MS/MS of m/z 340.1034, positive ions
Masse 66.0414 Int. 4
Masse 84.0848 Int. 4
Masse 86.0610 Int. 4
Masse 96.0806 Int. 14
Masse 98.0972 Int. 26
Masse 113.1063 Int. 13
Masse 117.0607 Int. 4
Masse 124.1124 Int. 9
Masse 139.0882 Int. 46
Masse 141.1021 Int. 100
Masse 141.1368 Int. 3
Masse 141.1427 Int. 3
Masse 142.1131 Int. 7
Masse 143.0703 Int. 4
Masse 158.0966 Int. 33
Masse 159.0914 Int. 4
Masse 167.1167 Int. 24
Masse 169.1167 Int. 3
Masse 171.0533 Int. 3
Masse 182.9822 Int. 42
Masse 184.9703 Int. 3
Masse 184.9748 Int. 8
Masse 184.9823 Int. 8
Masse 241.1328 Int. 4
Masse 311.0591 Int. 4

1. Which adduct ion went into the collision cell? [M+H]+
2. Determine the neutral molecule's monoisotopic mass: 339.0946
3. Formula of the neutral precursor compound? C15H22BrN3O
4. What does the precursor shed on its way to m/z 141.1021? C8H10BrN
5. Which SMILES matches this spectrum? Cc1cccc(CNC(=O)NC2CCN(C)CC2)c1Br
6. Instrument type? Bruker timsTOF Pro 2
7. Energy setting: 40 eV
8. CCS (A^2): 176.9
